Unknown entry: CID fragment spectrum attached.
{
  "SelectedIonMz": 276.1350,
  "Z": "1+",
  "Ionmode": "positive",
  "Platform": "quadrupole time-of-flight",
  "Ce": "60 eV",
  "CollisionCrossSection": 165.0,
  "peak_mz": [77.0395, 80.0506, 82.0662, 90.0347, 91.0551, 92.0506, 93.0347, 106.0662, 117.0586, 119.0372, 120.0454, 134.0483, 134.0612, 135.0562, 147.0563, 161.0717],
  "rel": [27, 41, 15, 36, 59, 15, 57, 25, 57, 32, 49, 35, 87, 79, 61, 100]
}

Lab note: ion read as [M+H]+, so M = 276.1350 - 1.0073 = 275.1277 Da.
Of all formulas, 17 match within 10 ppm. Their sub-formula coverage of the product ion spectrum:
C14H17N3O3 +2.7 ppm, 100%
C12H22NO4P -3.3 ppm, 62%
C12H14FN7 -6.4 ppm, 75%
C8H18N7O2P +6.4 ppm, 92%
C14H17N3O3 explains the most fragment signal, so it is taken as the formula (+2.7 ppm, 8 rings plus double bonds).
Formulas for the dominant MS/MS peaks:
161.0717 C9H9N2O+, loss of C5H9NO2
147.0563 C8H7N2O+, loss of C6H11NO2
135.0562 C7H7N2O+, loss of C7H11NO2
120.0454 C7H6NO+, loss of C7H12N2O2
93.0347 C6H5O+, loss of C8H13N3O2
90.0347 C6H4N+, loss of C8H14N2O3
80.0506 C5H6N+, loss of C9H12N2O3
Solution: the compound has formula C14H17N3O3 and SMILES COC(=O)CN1CCN(c2nc3ccccc3o2)CC1.
